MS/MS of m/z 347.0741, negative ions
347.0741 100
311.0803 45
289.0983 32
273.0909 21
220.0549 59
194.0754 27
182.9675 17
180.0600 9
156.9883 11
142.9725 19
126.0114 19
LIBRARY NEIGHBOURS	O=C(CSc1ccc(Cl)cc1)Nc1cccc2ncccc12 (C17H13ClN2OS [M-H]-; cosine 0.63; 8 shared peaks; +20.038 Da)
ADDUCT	[M-H]-
NEUTRAL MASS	348.0812
FORMULA	C16H17ClN4OS
SMILES	O=C(CSc1ccc(N2CCCC2)nn1)Nc1ccc(Cl)cc1
NAME	N~1~-(4-CHLOROPHENYL)-2-{[6-(1-PYRROLIDINYL)-3-PYRIDAZINYL]SULFANYL}ACETAMIDE
INSTRUMENT	Orbitrap ID-X
COLLISION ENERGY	NCE 20%
